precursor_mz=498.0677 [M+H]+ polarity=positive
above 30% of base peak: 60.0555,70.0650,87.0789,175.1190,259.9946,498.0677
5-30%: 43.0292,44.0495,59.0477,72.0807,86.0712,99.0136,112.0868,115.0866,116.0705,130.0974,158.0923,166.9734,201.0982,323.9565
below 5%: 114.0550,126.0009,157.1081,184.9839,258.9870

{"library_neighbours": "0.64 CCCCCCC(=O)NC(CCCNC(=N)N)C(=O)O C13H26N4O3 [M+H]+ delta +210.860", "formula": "C17H19N7O5S3", "fragments": "175.1190 C6H15N4O2+; 87.0789 C3H9N3+; 70.0650 C4H8N+", "class": "Amino acids, peptides, and analogues", "smiles": "NC(N)=NCCCC(NC(=O)c1sccc1NS(=O)(=O)c1cccc2nsnc12)C(=O)O", "instrument": "Orbitrap ID-X", "collision_energy": "stepped or merged NCE 20/45/60"}
